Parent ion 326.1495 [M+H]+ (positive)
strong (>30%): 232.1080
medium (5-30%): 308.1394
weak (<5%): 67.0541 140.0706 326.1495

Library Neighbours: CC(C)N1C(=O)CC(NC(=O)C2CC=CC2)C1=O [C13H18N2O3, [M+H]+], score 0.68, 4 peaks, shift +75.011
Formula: C18H19N3O3
Precursor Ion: C18H20N3O3+
Neutral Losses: H2O (water) to 308.1394
Smiles: COc1cccc(Cn2cccc(NC(=O)C3CC=CC3)c2=O)n1
Instrument: Orbitrap ID-X
Collision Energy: NCE 20%
